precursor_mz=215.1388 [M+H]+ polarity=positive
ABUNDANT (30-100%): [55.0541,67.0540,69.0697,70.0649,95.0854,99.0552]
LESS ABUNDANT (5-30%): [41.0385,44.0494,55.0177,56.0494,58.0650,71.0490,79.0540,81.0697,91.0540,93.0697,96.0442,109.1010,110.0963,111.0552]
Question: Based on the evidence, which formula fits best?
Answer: C10H18N2O3
Question: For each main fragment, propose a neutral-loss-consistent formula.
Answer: 95.0854 C7H11+, 70.0649 C4H8N+, 69.0697 C5H9+, 67.0540 C5H7+, 55.0541 C4H7+
Question: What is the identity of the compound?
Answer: d-Desthiobiotin
Question: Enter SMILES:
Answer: CC1NC(=O)NC1CCCCCC(=O)O
Question: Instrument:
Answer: Orbitrap ID-X
Question: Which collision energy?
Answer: NCE 60
